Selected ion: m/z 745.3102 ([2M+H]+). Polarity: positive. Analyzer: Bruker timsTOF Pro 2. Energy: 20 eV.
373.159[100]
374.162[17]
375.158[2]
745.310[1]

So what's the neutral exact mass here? 372.1508. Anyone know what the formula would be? C20H24N2O3S.
